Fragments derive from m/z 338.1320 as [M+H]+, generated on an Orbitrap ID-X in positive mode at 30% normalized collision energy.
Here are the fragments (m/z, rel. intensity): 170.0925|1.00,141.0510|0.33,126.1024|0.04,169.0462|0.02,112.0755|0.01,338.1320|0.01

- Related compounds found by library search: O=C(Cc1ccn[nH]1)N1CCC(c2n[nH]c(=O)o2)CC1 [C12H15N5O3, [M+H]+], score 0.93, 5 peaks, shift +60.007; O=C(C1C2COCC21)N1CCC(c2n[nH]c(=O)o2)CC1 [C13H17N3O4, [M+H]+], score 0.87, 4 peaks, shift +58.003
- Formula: C16H17F2N3O3
- 2D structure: c1cc(F)c(F)c(CCC(=O)N2CCCC(c3n[nH]c(=O)o3)C2)c1
